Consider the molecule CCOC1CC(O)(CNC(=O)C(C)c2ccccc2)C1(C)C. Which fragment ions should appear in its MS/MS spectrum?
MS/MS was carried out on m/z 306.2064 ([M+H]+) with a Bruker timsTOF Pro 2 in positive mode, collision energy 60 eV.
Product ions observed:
105.0703 (int. 100) "C8H9+" | 77.0389 (int. 34) "C6H5+" | 79.0546 (int. 21) "C6H7+" | 103.0544 (int. 19) "C8H7+" | 94.0654 (int. 12) "C6H8N+" | 95.0732 (int. 9) "C6H9N+" | 91.0545 (int. 9) "C7H7+"
CCS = 173.8
